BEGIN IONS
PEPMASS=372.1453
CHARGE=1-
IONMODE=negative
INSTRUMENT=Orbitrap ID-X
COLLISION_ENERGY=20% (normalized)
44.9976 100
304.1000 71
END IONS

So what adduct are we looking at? [M+HCOO]-
Monoisotopic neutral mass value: 327.1471
Possible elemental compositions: C19H21NO4 (+0.1 ppm), C11H23ClFN5O3 (-0.8 ppm), C11H25N3O6S (+2.1 ppm), C12H27ClN3O3P (-2.3 ppm), C14H30ClNOS2 (+4.2 ppm); 20 CHNOPSFCl formulas within 5 ppm
What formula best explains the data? C19H21NO4
Determine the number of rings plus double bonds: 10
Write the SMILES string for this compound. c1cccc2c1c(OC)cc1c(C(=O)OCC)c(C)n(CCO)c12
